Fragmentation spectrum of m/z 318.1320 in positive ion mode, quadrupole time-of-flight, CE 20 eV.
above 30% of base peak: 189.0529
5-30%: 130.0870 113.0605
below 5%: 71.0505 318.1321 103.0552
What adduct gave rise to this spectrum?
[M+H]+
What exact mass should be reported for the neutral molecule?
317.1239
Parent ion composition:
C15H19F3NO3+
Annotate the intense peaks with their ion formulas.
189.0529 C9H8F3O+; 130.0870 C6H12NO2+; 113.0605 C6H9O2+
Fragment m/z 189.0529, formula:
C9H8F3O+
Product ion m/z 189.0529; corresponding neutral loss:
C6H11NO2
What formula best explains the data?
C15H18F3NO3
Total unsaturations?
6
Contained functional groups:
amide, benzene ring, trifluoromethyl
2D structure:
CC(NC(=O)CC1CCCO1)c1ccc(OC(F)(F)F)cc1
